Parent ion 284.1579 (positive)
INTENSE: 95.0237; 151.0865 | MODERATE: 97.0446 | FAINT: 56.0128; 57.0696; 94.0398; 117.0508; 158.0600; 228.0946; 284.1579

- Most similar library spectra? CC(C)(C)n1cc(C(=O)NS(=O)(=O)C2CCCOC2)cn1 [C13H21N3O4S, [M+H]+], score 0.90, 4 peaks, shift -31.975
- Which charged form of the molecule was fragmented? [M+H]+
- Give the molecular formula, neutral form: C14H19F2N3O
- Main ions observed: 151.0865 C8H11N2O+, 97.0446 C6H6F+, 95.0237 C4H3N2O+
- Interpret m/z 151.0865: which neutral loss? C6H9F2N
- Structure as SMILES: CC(C)Cn1cc(C(=O)N2CC3(C2)CC(F)(F)C3)cn1
- MS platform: Orbitrap ID-X
- Energy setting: NCE 45%
